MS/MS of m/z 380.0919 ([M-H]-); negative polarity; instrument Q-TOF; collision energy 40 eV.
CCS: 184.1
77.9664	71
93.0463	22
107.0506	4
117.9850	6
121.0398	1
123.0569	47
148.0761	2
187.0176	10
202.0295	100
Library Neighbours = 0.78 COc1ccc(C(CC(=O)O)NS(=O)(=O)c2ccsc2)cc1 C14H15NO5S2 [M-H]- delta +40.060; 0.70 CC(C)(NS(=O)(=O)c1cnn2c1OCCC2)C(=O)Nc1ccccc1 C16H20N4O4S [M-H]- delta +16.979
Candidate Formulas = C16H19N3O6S (-0.7 ppm), C19H15F4NO3 (+1.0 ppm), C9H22ClFN5O6P (+3.0 ppm), C16H17ClFN5O3 (-3.2 ppm), C22H12FN5O (-9.0 ppm); 142 CHNOPSFCl formulas within 10 ppm
Formula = C16H19N3O6S
Fragments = 202.0295 C6H8N3O3S-; 187.0176 C6H7N2O3S-; 123.0569 C6H7N2O-; 93.0463 C5H5N2-; 77.9664 NO2S-
Rdbe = 9
Groups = carboxylic acid; methoxy; sulfonamide; benzene ring; pyrazole
Smiles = COc1cccc(C(CC(=O)O)NS(=O)(=O)c2cnn3c2OCCC3)c1
